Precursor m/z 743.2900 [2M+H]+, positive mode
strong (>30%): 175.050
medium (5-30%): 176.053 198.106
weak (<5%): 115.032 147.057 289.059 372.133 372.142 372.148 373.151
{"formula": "C18H21N5O2S", "groups": "amide; benzene ring; piperidine; imidazole; thiazole", "smiles": "Cc1csc(NC2CCN(C(=O)c3ccc4[nH]c(=O)n(C)c4c3)CC2)n1", "name": "1-methyl-6-{4-[(4-methyl-1,3-thiazol-2-yl)amino]piperidine-1-carbonyl}-2,3-dihydro-1H-1,3-benzodiazol-2-one", "instrument": "Bruker timsTOF Pro 2", "collision_energy": "60 eV", "ccs": "267.8"}
